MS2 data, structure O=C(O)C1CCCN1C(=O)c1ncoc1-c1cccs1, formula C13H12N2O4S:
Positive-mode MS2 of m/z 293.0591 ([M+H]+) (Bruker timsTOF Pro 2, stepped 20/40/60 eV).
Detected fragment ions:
94.995 11
110.991 23
122.006 65 C6H4NS+
122.991 3
150.001 21 C7H4NOS+
177.997 100 C8H4NO2S+
196.007 2
247.054 42 C12H11N2O2S+
293.059 9 C13H13N2O4S+
Ion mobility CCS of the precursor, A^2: 158.2
